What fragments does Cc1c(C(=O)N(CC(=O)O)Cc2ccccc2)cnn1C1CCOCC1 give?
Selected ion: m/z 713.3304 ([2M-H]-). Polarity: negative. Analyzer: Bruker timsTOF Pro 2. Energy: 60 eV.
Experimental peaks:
(91.0564,11); (164.0712,10); (166.0855,69); (211.0883,79); (228.1134,30); (312.1702,100); (356.1622,92)
